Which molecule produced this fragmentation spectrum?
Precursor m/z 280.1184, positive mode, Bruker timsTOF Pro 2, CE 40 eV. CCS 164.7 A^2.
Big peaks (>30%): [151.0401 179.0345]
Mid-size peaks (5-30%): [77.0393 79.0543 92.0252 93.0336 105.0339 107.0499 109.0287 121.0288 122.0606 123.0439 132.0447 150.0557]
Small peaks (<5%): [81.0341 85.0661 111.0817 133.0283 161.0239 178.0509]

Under [M+H]+, neutral M equals 280.1184 - 1.0073 = 279.1111 Da.
Mass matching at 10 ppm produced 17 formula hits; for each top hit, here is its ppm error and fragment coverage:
C14H17NO5 +1.6 ppm, 96%
C12H19F2NO2S +2.4 ppm, 80%
C8H18N5O4P +5.3 ppm, 66%
C12H14FN5O2 -7.3 ppm, 46%
Of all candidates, C14H17NO5 explains the product ions best (+1.6 ppm, RDBE 7).
My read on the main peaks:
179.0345 C9H7O4+, loss of C5H11NO
151.0401 C8H7O3+, loss of C6H11NO2
150.0557 C8H8NO2+, loss of C6H10O3
109.0287 C6H5O2+, loss of C8H13NO3
77.0393 C6H5+, loss of C8H13NO5; phenyl
Hence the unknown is C1CC(C)(NC(=O)c2cccc(OCC(=O)O)c2)CO1, corresponding to C14H17NO5.
Other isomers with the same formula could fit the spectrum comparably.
